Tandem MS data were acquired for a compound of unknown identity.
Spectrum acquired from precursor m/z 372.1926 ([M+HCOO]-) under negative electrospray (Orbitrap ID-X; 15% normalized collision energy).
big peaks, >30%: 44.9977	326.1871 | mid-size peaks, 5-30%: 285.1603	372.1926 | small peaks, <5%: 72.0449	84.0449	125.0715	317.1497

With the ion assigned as [M+HCOO]-, the free molecule has mass 372.1926 - 44.9982 = 327.1944.
13 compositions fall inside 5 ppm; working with C19H25N3O2 (-0.9 ppm; RDBE 9).
Assign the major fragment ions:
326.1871 C19H24N3O2-, loss of formic acid from the adduct (CH2O2)
285.1603 C17H21N2O2-, loss of C3H5NO2
Taken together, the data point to CCc1onc(C)c1NC(=O)NCC1CCc2ccccc2CC1 (C19H25N3O2).
